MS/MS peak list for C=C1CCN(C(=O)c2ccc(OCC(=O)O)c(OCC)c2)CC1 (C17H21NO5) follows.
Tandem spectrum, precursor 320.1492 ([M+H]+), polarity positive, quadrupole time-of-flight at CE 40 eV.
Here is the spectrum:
m/z	Intensität (%)	Zuordnung
67.0545	10	C5H7+
79.0545	6	C6H7+
81.0698	4	C6H9+
95.0495	19	C6H7O+
96.0811	15	C6H10N+
109.0291	4
121.0285	10	C7H5O2+
124.0764	6	C7H10NO+
136.0159	7
137.0240	43	C7H5O3+
149.0240	23	C8H5O3+
165.0556	47	C9H9O3+
177.0192	13	C9H5O4+
195.0297	52	C9H7O5+
223.0609	100	C11H11O5+
246.1131	5	C14H16NO3+
CCS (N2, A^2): 179.3
